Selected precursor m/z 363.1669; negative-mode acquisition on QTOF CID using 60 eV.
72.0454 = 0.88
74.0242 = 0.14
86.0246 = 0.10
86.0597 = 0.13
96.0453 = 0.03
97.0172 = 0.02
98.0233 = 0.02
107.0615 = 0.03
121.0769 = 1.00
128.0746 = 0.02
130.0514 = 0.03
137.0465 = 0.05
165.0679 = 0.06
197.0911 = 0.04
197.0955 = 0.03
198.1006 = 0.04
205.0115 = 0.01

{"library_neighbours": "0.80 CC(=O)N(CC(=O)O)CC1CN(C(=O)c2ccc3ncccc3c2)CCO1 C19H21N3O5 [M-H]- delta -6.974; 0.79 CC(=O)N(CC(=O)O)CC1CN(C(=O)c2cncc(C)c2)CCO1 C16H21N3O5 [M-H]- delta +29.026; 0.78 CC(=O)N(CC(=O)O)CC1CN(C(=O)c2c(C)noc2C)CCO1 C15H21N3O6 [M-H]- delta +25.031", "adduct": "[M-H]-", "formula": "C17H24N4O5", "precursor_ion": "C17H23N4O5-", "fragments": "121.0769 C7H9N2-; 86.0597 C4H8NO-; 86.0246 C3H4NO2-; 74.0242 C2H4NO2-; 72.0454 C3H6NO-", "groups": "carboxylic acid, amide, morpholine, pyrazole", "smiles": "N1(C(=O)c2cc(C3CC3)n(C)n2)CCOC(CN(CC(=O)O)C(C)=O)C1"}
